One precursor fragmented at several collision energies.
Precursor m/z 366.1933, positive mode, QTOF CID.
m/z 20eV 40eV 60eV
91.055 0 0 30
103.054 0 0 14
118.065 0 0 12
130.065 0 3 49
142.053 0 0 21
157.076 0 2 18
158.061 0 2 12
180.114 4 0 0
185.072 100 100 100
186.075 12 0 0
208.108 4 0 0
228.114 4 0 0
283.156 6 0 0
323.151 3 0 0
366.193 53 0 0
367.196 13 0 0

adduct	[M+H]+
fragments	185.072 C11H9N2O+; 157.076 C10H9N2+; 142.053 C9H6N2+; 91.055 C7H7+
formula	C20H23N5O2
smiles	Cc1cc(CN2CCN(C(=O)c3cnn(-c4ccccc4C)c3)CC2)no1
name	1-[(5-methyl-1,2-oxazol-3-yl)methyl]-4-[1-(2-methylphenyl)-1H-pyrazole-4-carbonyl]piperazine
